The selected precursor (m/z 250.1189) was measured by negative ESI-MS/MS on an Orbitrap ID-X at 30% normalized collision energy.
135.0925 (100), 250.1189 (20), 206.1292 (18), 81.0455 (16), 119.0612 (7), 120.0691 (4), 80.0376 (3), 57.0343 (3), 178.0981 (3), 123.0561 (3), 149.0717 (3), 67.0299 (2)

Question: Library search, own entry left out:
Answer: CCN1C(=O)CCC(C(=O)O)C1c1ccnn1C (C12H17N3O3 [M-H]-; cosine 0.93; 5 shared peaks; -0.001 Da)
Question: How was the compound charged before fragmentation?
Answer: [M-H]-
Question: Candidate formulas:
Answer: C7H18ClN7O (+0.2 ppm), C10H19F2N3S (-2.4 ppm), C12H17N3O3 (-3.2 ppm), C12H20ClF2N (+3.8 ppm)
Question: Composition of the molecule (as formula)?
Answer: C12H17N3O3
Question: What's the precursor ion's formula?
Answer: C12H16N3O3-
Question: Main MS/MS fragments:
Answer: 206.1292 C11H16N3O-, 135.0925 C8H11N2-, 81.0455 C4H5N2-
Question: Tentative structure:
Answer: CCN1C(=O)CCC(C(=O)O)C1c1nccn1C
